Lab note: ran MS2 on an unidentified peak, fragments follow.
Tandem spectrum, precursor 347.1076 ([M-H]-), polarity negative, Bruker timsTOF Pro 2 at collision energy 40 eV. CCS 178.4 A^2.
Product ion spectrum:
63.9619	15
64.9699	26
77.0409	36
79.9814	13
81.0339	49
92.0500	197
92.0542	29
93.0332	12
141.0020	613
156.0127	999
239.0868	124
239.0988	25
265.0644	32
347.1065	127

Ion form [M-H]-; neutral M computed as 347.1076 + 1.0073 = 348.1149.
Elemental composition C17H20N2O4S (+1.4 ppm, RDBE 9), picked from 92 formulas within 10 ppm.
Explained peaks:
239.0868 C11H15N2O2S-, loss of C6H4O2
156.0127 C6H6NO2S-, loss of C11H13NO2
141.0020 C6H5O2S-, loss of C11H14N2O2
92.0500 C6H6N-, loss of C11H13NO4S
81.0339 C5H5O-, loss of C12H14N2O3S
Structure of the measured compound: N-[1-(3-methylfuran-2-carbonyl)piperidin-3-yl]benzenesulfonamide, C17H20N2O4S, Cc1ccoc1C(=O)N1CCCC(NS(=O)(=O)c2ccccc2)C1.
